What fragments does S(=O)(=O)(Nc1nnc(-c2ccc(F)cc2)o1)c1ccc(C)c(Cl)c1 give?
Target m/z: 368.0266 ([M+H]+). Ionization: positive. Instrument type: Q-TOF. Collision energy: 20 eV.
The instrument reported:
125.016	35	C7H6Cl+
153.022	8
179.049	8
188.978	73	C7H6ClO2S+
368.027	100	C15H12ClFN3O3S+
CCS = 183.5
